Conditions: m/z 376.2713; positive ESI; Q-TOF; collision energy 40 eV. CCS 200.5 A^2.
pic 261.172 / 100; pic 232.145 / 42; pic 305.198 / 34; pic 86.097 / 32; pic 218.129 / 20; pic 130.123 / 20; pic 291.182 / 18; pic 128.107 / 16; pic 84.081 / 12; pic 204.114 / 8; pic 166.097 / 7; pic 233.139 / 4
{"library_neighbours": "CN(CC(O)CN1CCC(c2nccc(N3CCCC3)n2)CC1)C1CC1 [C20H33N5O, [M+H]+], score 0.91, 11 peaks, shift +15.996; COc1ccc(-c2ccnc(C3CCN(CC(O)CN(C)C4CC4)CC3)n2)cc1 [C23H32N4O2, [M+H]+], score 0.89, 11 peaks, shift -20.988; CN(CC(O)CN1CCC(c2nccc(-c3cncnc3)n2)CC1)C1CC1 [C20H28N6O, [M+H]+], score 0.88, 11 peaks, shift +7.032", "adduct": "[M+H]+", "neutral_mass": "375.2634", "formula": "C20H33N5O2", "diagnostic_ions": "84.081 = tetrahydropyridinium (piperidine type)", "groups": "alcohol, tertiary amine, piperidine, morpholine, pyrimidine", "smiles": "CN(CC(O)CN1CCC(c2nccc(N3CCOCC3)n2)CC1)C1CC1"}
